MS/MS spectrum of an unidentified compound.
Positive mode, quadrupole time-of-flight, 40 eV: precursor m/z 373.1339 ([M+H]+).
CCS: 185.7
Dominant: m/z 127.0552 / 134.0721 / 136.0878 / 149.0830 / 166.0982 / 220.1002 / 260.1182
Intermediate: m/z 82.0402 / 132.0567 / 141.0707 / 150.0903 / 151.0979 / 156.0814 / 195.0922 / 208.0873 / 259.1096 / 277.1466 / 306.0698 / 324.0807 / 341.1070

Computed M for [M+H]+: 373.1339 - 1.0073 = 372.1266
112 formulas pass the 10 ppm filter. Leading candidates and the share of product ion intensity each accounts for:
C16H25N2O4PS -1.7 ppm, 98%
C17H25ClN2O3S -2.2 ppm, 95%
C14H19F2N6O2P -2.4 ppm, 96%
C18H20N4O3S +2.7 ppm, 97%
Tied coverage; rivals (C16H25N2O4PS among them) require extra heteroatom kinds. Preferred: C18H20N4O3S, +2.7 ppm, RDBE 11.
Interpretation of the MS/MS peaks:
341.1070 C17H17N4O2S+, loss of methanol (CH4O)
324.0807 C17H14N3O2S+, loss of CH7NO
166.0982 C8H12N3O+, loss of C10H9NO2S
149.0830 C7H9N4+, loss of C11H12O3S
136.0878 C7H10N3+, loss of C11H11NO3S
134.0721 C7H8N3+, loss of C11H13NO3S
132.0567 C7H6N3+, loss of C11H15NO3S
127.0552 C10H7+, loss of C8H14N4O3S
82.0402 C3H4N3+, loss of C15H17NO3S
Pieces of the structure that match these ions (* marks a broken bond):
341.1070 *Cc1nc2n(n1)CCCC2NS(=O)(=O)c1cccc2ccccc12
166.0982 *C1CCCn2nc(COC)nc21
149.0830 *Cc1nc2n(n1)CCCC2N*
136.0878 *Cc1nc2n(n1)CCCC2*
The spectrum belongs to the C18H20N4O3S compound COCc1nc2n(n1)CCCC2NS(=O)(=O)c1cccc2ccccc12.
